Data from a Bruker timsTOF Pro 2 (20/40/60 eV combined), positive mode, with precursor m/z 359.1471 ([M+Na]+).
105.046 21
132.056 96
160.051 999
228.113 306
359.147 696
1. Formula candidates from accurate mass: C19H20N4O2 (-2.2 ppm), C16H26F2O3S (+2.4 ppm), C18H25ClN2O2 (-7.7 ppm); 44 CHNOPSFCl formulas within 10 ppm
2. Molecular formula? C19H20N4O2
3. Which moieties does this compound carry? amide; benzene ring; imidazole
4. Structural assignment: O=C(Nc1nc2ccccc2n1C1CCCC1)c1cc(C2CC2)on1
